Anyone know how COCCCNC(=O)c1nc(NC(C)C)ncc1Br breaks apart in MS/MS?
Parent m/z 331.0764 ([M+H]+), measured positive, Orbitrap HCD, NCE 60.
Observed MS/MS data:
45.034 , 3 C2H5O+
144.940 , 14
171.950 , 100 C4H3BrN3+
198.961 , 7 C5H4BrN4+
213.997 , 3 C7H9BrN3+
217.956 , 3
